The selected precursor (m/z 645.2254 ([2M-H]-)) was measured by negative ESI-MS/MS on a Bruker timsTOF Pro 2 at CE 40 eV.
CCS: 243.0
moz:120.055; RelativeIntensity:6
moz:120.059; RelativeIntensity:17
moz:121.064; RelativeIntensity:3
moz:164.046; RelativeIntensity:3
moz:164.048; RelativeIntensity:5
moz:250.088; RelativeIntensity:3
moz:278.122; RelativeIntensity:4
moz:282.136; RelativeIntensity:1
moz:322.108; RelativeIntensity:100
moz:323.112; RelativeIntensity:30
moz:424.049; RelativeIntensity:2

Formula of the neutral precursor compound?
C19H17NO4
Predicted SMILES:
O=C(O)CCc1ccc(OCc2coc(-c3ccccc3)n2)cc1
Name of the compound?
3-{4-[(2-phenyl-1,3-oxazol-4-yl)methoxy]phenyl}propanoic acid
